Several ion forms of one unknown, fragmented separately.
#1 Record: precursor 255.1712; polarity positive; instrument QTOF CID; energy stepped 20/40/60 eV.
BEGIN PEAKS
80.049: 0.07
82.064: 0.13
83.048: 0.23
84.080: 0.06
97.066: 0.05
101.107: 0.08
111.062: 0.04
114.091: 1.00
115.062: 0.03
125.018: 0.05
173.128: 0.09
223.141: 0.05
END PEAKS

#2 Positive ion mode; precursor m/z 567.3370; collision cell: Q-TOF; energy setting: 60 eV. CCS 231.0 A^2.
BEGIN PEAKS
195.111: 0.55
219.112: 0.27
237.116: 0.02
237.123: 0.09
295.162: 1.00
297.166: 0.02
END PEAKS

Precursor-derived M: 272.1745 from 255.1712 as [M+H-H2O]+; 272.1739 from 567.3370 as [2M+Na]+.
FORMULA: C13H24N2O4
FRAGMENTS: from the [M+H-H2O]+ precursor, 173.128 C8H17N2O2+, 114.091 C6H12NO+, 101.107 C5H13N2+, 83.048 C5H7O+, 82.064 C5H8N+
SMILES: CNC(=O)C1(COC)CCCN1C(=O)CC(C)(C)O
NAME: 1-(3-hydroxy-3-methylbutanoyl)-2-(methoxymethyl)-N-methylpyrrolidine-2-carboxamide
